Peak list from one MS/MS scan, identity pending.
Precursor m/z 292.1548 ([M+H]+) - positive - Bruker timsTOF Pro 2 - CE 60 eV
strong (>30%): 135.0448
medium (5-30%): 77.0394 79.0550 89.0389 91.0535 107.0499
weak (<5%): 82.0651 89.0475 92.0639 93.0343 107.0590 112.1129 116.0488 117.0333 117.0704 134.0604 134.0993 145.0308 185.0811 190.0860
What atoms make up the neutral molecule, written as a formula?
C16H21NO4
Top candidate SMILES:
CCN(C(=O)Cc1cccc(C(=O)O)c1)C1CCCOC1
Name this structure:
3-{[ethyl(oxan-3-yl)carbamoyl]methyl}benzoic acid
